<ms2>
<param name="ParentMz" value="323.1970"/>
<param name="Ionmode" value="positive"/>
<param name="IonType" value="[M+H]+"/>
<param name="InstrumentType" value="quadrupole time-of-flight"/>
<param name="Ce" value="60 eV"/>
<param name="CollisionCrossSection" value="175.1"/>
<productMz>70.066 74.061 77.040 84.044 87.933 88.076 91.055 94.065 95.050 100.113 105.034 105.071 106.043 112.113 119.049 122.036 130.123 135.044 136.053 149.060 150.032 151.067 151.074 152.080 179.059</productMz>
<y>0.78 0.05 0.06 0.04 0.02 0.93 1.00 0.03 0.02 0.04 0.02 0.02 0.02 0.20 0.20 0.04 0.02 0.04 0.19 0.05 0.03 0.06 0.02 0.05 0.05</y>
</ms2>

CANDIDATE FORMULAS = C17H26N2O4 (+1.4 ppm), C18H22N6 (-2.7 ppm), C12H27ClN6O2 (+4.1 ppm), C17H29ClF2O (+6.9 ppm); 24 CHNOPSFCl formulas within 10 ppm
FORMULA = C17H26N2O4
SMILES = COc1cc(CCNC(=O)N2CCC(C)OC(C)C2)ccc1O
